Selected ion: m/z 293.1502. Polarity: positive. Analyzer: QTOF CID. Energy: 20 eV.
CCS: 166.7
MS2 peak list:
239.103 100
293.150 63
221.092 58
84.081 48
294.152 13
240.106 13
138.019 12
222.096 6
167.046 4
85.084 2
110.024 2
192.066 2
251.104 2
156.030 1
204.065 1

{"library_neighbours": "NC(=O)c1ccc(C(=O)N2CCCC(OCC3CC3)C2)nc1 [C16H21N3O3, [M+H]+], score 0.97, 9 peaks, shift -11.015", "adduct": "[M+H]+", "candidate_formulas": "C15H20N2O4 (+2.1 ppm), C16H16N6 (-2.5 ppm), C13H25FN2S2 (-4.8 ppm), C10H21ClN6O2 (+5.0 ppm); 23 CHNOPSFCl formulas within 10 ppm", "formula": "C15H20N2O4", "diagnostic_ions": "84.081 = tetrahydropyridinium (piperidine type)", "rdbe": "7", "smiles": "O=C(c1cc(O)cc(O)n1)N1CCCC(OCC2CC2)C1"}
